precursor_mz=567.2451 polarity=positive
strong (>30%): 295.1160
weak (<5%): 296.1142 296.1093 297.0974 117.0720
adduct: [2M+Na]+
neutral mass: 272.1273
formula: C14H16N4O2
groups: amide; methoxy; benzene ring; pyrrolidine
smiles: COC1CCN(C(=O)c2ccc(-n3ccnn3)cc2)C1
instrument: Bruker timsTOF Pro 2
collision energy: stepped 20/40/60 eV
ccs: 241.8
